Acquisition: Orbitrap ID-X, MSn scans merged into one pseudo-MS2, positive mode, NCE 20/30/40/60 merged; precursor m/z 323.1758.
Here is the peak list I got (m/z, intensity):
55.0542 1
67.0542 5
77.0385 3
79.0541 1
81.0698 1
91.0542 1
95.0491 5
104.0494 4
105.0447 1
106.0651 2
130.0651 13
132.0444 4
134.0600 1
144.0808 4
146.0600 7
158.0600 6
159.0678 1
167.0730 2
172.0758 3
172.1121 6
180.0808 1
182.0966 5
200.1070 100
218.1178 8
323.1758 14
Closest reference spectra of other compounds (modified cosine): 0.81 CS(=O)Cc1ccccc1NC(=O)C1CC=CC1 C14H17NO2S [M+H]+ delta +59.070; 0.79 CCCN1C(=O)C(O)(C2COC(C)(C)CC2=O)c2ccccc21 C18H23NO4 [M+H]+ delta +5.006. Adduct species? [M+H]+. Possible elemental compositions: C12H24ClFN6O (+0.3 ppm), C20H22N2O2 (+1.2 ppm), C17H23FN2O3 (-2.3 ppm), C15H23ClN6 (+3.9 ppm), C19H27ClO2 (-4.5 ppm); 15 CHNOPSFCl formulas within 5 ppm. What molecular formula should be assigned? C20H22N2O2. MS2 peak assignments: 200.1070 C13H14NO+; 146.0600 C9H8NO+; 130.0651 C9H8N+. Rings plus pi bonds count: 11. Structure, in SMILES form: COc1ccccc1NC(=O)c1ccccc1N=C1CCCCC1.
